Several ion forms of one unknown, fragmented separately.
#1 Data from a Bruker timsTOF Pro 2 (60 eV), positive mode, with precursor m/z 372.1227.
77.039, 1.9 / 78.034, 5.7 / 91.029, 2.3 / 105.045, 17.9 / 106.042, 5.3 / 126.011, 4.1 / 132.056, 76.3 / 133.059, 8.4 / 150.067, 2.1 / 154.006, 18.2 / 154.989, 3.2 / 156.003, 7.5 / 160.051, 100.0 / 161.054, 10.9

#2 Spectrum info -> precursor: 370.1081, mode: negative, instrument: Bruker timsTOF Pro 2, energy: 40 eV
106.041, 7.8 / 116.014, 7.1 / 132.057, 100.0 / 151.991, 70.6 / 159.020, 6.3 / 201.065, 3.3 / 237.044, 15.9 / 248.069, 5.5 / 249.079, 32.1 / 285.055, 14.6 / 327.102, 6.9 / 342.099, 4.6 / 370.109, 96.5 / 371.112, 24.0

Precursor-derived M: 371.1154 from 372.1227 as [M+H]+; 371.1154 from 370.1081 as [M-H]-.
1. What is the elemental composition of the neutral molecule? C18H18ClN5O2
2. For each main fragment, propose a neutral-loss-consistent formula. from the [M-H]- precursor, 285.055 C14H10ClN4O-, 249.079 C14H9N4O-, 237.044 C11H10ClN2O2-, 151.991 C7H3ClNO-, 132.057 C7H6N3-
3. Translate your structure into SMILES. CCCNC(=O)c1ccc(NC(=O)c2cnc3n[nH]c(C)c3c2)cc1Cl
4. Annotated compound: N-[3-chloro-4-(propylcarbamoyl)phenyl]-3-methyl-2H-pyrazolo[3,4-b]pyridine-5-carboxamide
